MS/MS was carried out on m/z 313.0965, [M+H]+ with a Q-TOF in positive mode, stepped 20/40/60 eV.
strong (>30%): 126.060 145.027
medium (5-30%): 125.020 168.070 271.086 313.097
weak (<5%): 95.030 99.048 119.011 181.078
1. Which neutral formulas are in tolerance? C15H12F4N2O (+2.1 ppm), C8H9F5N8 (+7.0 ppm), C8H18ClN6O3P (+8.2 ppm); 57 CHNOPSFCl formulas within 10 ppm
2. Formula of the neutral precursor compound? C15H12F4N2O
3. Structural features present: amide, aniline nitrogen, benzene ring, aryl fluoride
4. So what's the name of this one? N-(2-fluoro-5-{[(2,4,5-trifluorophenyl)methyl]amino}phenyl)acetamide
5. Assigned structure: CC(=O)Nc1cc(NCc2cc(F)c(F)cc2F)ccc1F
